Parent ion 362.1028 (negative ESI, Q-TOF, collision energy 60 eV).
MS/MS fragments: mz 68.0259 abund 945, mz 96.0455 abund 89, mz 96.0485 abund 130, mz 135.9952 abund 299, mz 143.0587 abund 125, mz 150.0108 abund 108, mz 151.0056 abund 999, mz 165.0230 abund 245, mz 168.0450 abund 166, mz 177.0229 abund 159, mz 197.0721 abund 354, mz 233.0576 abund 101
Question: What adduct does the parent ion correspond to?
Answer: [M+HCOO]-
Question: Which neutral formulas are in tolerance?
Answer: C15H16ClN5O (+0.8 ppm), C13H15N7OS (-4.0 ppm), C10H16FN7O2S (-7.6 ppm); 56 CHNOPSFCl formulas within 10 ppm
Question: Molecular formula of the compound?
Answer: C15H16ClN5O
Question: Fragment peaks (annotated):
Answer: 197.0721 C12H9N2O-; 165.0230 C8H6ClN2-; 151.0056 C7H4ClN2-; 135.9952 C7H3ClN-; 68.0259 C2H2N3-
Question: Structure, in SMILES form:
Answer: N#Cc1ccc(N2CCCC(O)(Cn3ccnn3)C2)cc1Cl
